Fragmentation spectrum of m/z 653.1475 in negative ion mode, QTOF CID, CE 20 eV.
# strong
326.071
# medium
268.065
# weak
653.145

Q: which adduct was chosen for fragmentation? [2M-H]-. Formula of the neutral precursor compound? C14H17NO6S. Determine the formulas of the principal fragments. 326.071 C14H16NO6S-, 268.065 C12H14NO4S-. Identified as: 2-(4-{6-oxa-1-azaspiro[3.4]octane-1-sulfonyl}phenoxy)acetic acid. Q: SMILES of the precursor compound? O=C(O)COc1ccc(S(=O)(=O)N2CCC23CCOC3)cc1.
